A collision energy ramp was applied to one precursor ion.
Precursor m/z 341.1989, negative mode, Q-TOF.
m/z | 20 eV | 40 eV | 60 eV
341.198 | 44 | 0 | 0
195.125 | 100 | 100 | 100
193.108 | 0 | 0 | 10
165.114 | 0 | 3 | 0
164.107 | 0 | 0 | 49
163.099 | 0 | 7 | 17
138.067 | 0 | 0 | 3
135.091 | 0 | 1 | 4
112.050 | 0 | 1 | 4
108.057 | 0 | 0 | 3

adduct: [M-H]-
formula: C19H26N4O2
smiles: COCc1n[nH]c(C2CCCCN2C(=O)Cc2cc(C)ccc2C)n1
